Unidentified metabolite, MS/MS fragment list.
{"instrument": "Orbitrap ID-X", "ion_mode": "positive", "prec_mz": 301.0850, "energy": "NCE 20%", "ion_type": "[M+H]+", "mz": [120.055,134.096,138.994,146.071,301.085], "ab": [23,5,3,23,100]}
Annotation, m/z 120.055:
C6H6N3+
Based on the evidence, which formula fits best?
C15H13ClN4O
Substructure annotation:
amide, benzene ring, pyridine, aryl chloride
Proposed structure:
CC(NC(=O)c1ccc(Cl)cc1)c1nnc2ccccn12
